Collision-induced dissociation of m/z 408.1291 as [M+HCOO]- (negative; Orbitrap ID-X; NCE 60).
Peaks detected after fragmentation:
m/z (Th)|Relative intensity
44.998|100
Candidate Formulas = C17H16F3N5O (+0.6 ppm), C12H22FN7OS2 (-0.6 ppm), C10H25N3O9S (-0.7 ppm), C14H25F4NOS2 (-1.3 ppm); 44 CHNOPSFCl formulas within 5 ppm
Formula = C17H16F3N5O
Precursor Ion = C18H17F3N5O3-
Smiles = C(F)(F)(F)c1ccn(C2CCN(C(=O)c3cnc4ccccn34)CC2)n1
